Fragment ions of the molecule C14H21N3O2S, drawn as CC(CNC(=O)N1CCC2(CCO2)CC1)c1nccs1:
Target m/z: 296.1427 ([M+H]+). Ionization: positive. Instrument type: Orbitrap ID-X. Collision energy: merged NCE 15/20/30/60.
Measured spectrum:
{"Mz": [42.0337, 56.0493, 58.9948, 81.0696, 98.0056, 98.0962, 110.0962, 113.0292, 126.0370, 128.1068, 169.0429, 296.1432], "abundance": [8, 3, 7, 4, 18, 5, 4, 5, 83, 100, 91, 28], "annotation": ["C2H4N+", "C3H6N+", "", "C6H9+", "C4H4NS+", "C6H12N+", "C7H12N+", "C5H7NS+", "C6H8NS+", "C7H14NO+", "C7H9N2OS+", "C14H22N3O2S+"]}
